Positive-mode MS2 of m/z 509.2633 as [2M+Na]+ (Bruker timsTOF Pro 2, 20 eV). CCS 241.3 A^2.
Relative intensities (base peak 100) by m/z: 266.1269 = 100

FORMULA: C14H17N3O
